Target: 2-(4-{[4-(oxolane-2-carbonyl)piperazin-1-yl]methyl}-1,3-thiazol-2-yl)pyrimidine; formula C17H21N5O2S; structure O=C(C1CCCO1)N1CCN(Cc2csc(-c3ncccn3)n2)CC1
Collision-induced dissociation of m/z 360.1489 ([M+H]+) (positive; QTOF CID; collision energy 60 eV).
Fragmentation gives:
70.995	73
71.049	8	C4H7O+
106.040	36
132.056	5
164.029	6	C7H6N3S+
176.028	100	C8H6N3S+
178.024	7
178.043	5	C8H8N3S+
CCS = 188.4
